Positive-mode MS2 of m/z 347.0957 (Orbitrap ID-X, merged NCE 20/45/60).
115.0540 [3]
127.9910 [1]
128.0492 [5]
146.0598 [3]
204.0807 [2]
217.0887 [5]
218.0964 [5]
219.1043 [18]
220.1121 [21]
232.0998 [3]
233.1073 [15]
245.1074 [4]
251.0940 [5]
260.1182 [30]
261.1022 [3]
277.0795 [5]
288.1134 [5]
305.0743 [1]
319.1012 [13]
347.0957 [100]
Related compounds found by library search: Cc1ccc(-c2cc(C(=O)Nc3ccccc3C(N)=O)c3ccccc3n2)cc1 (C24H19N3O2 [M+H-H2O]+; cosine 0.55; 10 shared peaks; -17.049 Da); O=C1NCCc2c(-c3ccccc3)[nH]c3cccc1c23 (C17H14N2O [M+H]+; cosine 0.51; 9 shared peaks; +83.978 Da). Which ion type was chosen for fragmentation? [M+H]+. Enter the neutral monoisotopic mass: 346.0888. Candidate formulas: C19H14N4OS (-1.2 ppm), C10H20ClFN4O4S (+1.9 ppm), C11H13ClF2N8O (+4.4 ppm), C13H25Cl2O4P (+4.8 ppm); 50 CHNOPSFCl formulas within 5 ppm. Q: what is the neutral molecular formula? C19H14N4OS. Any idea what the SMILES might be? c1cccc2nc(-c3ccccc3C)cc(C(=O)Nc3nncs3)c12. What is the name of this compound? 2-(2-methylphenyl)-N-(1,3,4-thiadiazol-2-yl)quinoline-4-carboxamide.
